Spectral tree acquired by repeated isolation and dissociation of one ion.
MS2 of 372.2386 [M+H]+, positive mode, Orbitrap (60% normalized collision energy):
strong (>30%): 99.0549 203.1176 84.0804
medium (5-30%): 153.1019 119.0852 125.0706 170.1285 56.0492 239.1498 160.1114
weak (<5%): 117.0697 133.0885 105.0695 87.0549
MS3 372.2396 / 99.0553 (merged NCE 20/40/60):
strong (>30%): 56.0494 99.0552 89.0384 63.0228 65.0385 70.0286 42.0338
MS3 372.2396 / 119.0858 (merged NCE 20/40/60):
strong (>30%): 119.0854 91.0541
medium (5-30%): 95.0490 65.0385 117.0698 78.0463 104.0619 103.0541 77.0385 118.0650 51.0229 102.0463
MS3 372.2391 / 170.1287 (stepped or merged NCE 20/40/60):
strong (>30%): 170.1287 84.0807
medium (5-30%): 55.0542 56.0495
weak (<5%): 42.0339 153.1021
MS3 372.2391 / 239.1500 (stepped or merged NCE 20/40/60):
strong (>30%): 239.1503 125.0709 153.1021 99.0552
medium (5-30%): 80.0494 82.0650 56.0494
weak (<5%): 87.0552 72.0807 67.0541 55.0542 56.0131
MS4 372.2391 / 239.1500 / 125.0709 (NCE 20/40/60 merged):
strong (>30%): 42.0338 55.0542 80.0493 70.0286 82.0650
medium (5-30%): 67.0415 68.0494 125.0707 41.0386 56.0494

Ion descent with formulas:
C20H30N5O2+, minus C16H23N3O gives C4H7N2O+
C20H30N5O2+, minus C11H19N5O2 gives C9H11+
C20H30N5O2+, minus C12H14N2O gives C8H16N3O+
C20H30N5O2+, minus C9H11N gives C11H19N4O2+, minus C5H10N2O gives C6H9N2O+
Formula	C20H29N5O2
Smiles	O=C(NCCN1CCc2ccccc2C1)N1CCC(N2CCNC2=O)CC1
